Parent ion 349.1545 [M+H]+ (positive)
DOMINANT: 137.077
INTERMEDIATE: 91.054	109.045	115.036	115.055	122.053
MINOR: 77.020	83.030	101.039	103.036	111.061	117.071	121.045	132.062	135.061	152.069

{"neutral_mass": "348.1461", "candidate_formulas": "C18H24ClF3O (+1.3 ppm), C16H20F4N2O2 (+3.3 ppm), C14H28F3O2PS (-7.9 ppm); 67 CHNOPSFCl formulas within 10 ppm", "formula": "C16H20F4N2O2", "fragments": "137.077 C6H11F2O+; 132.062 C6H8F2N+; 122.053 C8H7F+; 117.071 C6H10FO+; 115.055 C9H7+; 115.036 C6H5F2+; 109.045 C7H6F+; 91.054 C7H7+", "diagnostic_ions": "109.045 = fluorobenzyl, 91.054 = benzyl/tropylium", "smiles": "Cc1cc(CNC(=O)N2CCC(O)(C(F)(F)F)CC2)cc(C)c1F", "instrument": "Bruker timsTOF Pro 2", "collision_energy": "60 eV", "ccs": "179.6"}
